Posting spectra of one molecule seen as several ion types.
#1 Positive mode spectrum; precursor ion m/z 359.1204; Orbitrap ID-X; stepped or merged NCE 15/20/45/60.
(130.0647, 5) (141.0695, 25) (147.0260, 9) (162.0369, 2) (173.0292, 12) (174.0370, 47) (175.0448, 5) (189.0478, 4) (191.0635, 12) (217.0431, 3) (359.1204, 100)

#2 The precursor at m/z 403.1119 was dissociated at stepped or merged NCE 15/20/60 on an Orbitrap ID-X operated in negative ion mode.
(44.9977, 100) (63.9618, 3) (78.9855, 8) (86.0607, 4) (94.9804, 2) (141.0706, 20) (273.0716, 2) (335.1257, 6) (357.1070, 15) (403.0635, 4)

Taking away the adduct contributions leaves 358.1131 from 359.1204 as [M+H]+, 358.1137 from 403.1119 as [M+HCOO]-.
{"formula": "C22H18N2OS", "fragments": "from the [M+H]+ precursor, 191.0635 C10H11N2S+; 175.0448 C10H9NS+; 174.0370 C10H8NS+; 173.0292 C10H7NS+; 141.0695 C11H9+", "smiles": "O=C(Cc1cccc2ccccc12)NCc1cncc(-c2ccsc2)c1"}
